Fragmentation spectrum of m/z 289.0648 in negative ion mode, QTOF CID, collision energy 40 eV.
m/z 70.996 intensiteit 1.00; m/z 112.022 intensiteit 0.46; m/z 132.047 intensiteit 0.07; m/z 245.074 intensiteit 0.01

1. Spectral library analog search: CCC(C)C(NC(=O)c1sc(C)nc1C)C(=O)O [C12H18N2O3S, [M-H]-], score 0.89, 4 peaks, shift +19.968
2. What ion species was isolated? [M-H]-
3. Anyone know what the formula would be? C14H14N2O3S
4. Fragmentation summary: 132.047 C8H6NO-; 112.022 C5H6NS-
5. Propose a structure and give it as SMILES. Cc1nc(C)c(C(=O)Nc2cccc(CC(=O)O)c2)s1
